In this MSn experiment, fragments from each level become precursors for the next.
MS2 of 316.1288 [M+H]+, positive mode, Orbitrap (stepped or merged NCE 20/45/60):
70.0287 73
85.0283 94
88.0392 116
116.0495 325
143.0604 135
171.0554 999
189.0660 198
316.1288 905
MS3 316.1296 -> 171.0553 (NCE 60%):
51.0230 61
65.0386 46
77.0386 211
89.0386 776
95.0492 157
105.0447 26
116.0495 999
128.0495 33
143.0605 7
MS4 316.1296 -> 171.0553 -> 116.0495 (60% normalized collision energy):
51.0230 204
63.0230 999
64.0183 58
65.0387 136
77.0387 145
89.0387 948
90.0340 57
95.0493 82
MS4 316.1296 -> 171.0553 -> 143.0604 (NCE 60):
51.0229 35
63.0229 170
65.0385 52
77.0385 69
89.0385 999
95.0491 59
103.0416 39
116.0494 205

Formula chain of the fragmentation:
C16H18N3O4+ -(C6H11NO3)-> C10H7N2O+ -(C2HNO)-> C8H6N+
C16H18N3O4+ -(C6H11NO3)-> C10H7N2O+ -(CO)-> C9H7N2+
1. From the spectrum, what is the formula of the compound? C16H17N3O4
2. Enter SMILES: O=C(O)CC1CN(C(=O)c2cncn2-c2ccccc2)CCO1
